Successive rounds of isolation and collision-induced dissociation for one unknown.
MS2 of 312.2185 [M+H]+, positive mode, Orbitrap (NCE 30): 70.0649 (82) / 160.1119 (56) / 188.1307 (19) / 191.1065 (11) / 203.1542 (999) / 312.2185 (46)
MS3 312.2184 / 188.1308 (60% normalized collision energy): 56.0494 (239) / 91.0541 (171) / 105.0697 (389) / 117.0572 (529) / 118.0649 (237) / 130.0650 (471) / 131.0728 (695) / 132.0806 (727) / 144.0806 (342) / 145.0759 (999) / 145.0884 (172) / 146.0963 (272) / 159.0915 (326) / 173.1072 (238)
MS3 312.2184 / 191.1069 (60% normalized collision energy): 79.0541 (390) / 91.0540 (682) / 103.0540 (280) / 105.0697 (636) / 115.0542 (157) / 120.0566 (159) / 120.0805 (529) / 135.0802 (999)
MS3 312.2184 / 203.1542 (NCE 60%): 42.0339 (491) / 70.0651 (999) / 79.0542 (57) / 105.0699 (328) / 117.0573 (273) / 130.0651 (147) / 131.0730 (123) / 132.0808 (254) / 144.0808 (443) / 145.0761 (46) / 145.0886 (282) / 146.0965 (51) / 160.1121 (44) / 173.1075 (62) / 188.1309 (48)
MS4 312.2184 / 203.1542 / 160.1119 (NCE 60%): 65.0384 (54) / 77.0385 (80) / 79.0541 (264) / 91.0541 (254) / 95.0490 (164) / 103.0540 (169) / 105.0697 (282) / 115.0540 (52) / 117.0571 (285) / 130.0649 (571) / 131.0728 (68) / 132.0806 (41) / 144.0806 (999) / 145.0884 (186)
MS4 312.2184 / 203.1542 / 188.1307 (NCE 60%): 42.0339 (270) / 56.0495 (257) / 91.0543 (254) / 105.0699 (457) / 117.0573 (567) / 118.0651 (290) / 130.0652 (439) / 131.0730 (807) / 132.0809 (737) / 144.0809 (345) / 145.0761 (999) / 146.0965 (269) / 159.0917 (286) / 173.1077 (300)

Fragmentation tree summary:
C18H26N5+, minus C6H10N3 gives C12H16N2+
C18H26N5+, minus C5H7N3 gives C13H19N2+, minus C2H5N gives C11H14N+
C18H26N5+, minus C5H7N3 gives C13H19N2+, minus CH3 gives C12H16N2+
Q: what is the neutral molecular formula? C18H25N5
Elucidated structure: Cc1cccc(N2CCN(Cc3nnc4n3CCC4)CC2)c1C
What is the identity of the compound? 1-(2,3-dimethylphenyl)-4-({5H,6H,7H-pyrrolo[2,1-c][1,2,4]triazol-3-yl}methyl)piperazine
